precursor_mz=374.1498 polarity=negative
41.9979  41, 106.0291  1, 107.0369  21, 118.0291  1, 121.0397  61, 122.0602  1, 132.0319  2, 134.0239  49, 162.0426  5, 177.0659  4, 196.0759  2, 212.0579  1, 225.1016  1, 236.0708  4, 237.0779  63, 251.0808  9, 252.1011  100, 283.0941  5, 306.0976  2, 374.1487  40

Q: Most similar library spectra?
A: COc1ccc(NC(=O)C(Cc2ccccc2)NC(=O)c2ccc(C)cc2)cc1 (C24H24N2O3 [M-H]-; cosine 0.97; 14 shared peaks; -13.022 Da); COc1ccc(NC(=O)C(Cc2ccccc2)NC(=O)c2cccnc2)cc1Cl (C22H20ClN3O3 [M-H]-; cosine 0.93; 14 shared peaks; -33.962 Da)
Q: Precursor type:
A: [M-H]-
Q: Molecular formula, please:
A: C22H21N3O3
Q: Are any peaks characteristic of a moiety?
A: 41.9979 = cyanate
Q: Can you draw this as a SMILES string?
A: c1cccc(CC(NC(=O)c2cccnc2)C(=O)Nc2ccc(OC)cc2)c1
Q: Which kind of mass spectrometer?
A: Orbitrap ID-X
Q: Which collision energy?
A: stepped or merged NCE 20/30/60
